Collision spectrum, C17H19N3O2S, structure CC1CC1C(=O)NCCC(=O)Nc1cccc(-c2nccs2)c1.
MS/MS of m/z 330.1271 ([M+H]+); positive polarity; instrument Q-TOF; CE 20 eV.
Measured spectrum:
(83.050 0.169), (112.076 0.120), (154.087 1.000), (177.049 0.565), (231.060 0.054)
(248.086 0.077), (330.128 0.067)
CCS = 173.1
